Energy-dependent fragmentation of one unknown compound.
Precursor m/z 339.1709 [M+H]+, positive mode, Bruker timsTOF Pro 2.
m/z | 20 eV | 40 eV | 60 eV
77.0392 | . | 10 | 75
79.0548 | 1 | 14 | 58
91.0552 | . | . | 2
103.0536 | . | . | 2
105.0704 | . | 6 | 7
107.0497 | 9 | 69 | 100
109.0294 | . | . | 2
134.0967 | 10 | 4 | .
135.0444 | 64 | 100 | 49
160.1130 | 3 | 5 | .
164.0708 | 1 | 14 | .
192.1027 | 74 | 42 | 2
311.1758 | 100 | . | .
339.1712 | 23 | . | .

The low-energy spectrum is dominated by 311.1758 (C19H23N2O2+), the high-energy spectrum by 107.0497 (C7H7O+).
fragments: 311.1758 C19H23N2O2+; 192.1027 C11H14NO2+; 164.0708 C9H10NO2+; 135.0444 C8H7O2+; 134.0967 C9H12N+; 107.0497 C7H7O+; 79.0548 C6H7+; 77.0392 C6H5+
formula: C20H22N2O3
name: 3-benzyl-4-(2-cyclopropylfuran-3-carbonyl)-1,4-diazepan-2-one
smiles: O=C1NCCCN(C(=O)c2ccoc2C2CC2)C1Cc1ccccc1
